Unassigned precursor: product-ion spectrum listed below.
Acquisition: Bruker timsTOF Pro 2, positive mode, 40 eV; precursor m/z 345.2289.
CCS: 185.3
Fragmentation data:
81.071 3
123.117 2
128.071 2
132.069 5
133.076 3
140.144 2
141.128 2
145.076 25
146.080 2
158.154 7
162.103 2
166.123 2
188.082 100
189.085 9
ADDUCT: [M+H]+
FORMULA: C19H28N4O2
SMILES: CC(C)CC1(CO)CCCN1C(=O)NCCc1cn2ccccc2n1
